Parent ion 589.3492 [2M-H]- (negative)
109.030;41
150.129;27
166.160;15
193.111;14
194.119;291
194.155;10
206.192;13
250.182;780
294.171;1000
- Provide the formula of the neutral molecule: C16H25NO4
- Can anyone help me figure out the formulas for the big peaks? 294.171 C16H24NO4-, 250.182 C15H24NO2-, 194.119 C11H16NO2-, 109.030 C6H5O2-
- In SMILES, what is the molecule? Cc1cc(C(=O)N(CC(C)C)CC(C)(C)C)oc1C(=O)O
- Which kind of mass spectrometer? Bruker timsTOF Pro 2
- Energy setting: 20/40/60 eV combined
- Collision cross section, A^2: 244.2
